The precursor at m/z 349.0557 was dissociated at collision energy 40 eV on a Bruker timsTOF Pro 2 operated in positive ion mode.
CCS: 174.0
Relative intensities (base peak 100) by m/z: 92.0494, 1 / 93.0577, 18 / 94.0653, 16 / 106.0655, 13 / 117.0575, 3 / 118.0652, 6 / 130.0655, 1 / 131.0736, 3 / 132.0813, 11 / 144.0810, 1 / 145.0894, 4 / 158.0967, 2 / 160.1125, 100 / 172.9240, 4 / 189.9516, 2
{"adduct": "[M+H]+", "formula": "C16H17BrN2O2", "smiles": "O=C(NC(c1ccccn1)C1CCCC1)c1ccc(Br)o1", "name": "5-bromo-N-[cyclopentyl(pyridin-2-yl)methyl]furan-2-carboxamide"}
